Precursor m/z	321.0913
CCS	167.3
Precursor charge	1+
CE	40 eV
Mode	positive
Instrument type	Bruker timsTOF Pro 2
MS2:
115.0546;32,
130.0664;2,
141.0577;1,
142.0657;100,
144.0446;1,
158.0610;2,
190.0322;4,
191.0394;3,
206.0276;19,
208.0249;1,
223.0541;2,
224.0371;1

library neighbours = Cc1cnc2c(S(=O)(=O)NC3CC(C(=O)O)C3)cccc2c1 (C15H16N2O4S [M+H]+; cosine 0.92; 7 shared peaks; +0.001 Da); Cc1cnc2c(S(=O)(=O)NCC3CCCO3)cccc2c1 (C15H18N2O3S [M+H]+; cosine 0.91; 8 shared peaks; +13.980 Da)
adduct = [M+H]+
formula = C15H16N2O4S
fragments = 206.0276 C10H8NO2S+, 190.0322 C10H8NOS+, 142.0657 C10H8N+
smiles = Cc1ccc2cccc(S(=O)(=O)NC3CC(C(=O)O)C3)c2n1
name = 3-(2-methylquinoline-8-sulfonamido)cyclobutane-1-carboxylic acid
